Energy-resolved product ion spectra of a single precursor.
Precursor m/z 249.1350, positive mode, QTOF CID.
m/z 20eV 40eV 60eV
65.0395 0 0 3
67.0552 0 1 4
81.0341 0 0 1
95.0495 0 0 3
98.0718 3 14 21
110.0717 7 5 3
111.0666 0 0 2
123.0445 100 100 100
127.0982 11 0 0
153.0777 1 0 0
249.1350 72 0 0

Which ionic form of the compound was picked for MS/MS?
[M+H]+
Formula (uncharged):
C12H16N4O2
Assigned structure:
Cc1coc(C)c1C(=O)NCc1nnc(C)n1C
